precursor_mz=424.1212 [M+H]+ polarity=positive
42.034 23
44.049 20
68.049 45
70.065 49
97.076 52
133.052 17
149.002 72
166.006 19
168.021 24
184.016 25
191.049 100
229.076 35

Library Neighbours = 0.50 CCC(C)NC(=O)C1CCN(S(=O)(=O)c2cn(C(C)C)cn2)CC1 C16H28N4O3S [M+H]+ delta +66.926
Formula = C18H22ClN5O3S
Fragments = 229.076 C8H13N4O2S+; 168.021 C8H7ClNO+; 97.076 C5H9N2+; 70.065 C4H8N+; 68.049 C4H6N+
Smiles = CC(C)n1cnc(S(=O)(=O)N(C)C2CN(Cc3noc4ccc(Cl)cc34)C2)c1
Instrument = Orbitrap ID-X
Collision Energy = 60% (normalized)
